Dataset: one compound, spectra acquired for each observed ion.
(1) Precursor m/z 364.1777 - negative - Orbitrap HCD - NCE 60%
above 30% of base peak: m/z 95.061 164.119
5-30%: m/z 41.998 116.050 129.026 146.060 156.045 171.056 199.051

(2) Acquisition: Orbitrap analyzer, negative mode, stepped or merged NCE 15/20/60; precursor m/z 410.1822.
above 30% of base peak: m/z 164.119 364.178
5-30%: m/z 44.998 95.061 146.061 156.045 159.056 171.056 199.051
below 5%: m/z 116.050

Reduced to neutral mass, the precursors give 365.1850 from 364.1777 as [M-H]-; 365.1840 from 410.1822 as [M+HCOO]-.
{"formula": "C20H23N5O2", "fragments": "from the [M-H]- precursor, 164.119 C9H14N3-, 156.045 C10H6NO-, 116.050 C8H6N-, 95.061 C5H7N2-, 41.998 CNO-", "smiles": "Cc1cc(C2CCCN(C(=O)Cn3cc(C(N)=O)c4ccccc43)C2)n[nH]1"}
